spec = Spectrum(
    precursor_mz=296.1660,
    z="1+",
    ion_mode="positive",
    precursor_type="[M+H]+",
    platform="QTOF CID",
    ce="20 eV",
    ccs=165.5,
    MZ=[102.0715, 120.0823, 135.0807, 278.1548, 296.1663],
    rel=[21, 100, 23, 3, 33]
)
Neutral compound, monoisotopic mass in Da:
295.1584
Possible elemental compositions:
C9H22FN7OS (-1.1 ppm), C16H22FNO3 (+1.2 ppm), C14H24F3NS (+1.9 ppm), C12H21N7S (+2.7 ppm), C10H23FN5O2P (+4.7 ppm); 17 CHNOPSFCl formulas within 10 ppm
Assigned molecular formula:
C16H22FNO3
Which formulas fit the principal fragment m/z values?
135.0807 C9H11O+, 120.0823 C5H11FNO+, 102.0715 C5H9FN+
What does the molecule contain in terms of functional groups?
amide, alcohol, benzene ring, pyrrolidine
SMILES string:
CCOc1ccc(CCC(=O)N2CC(F)CC2CO)cc1
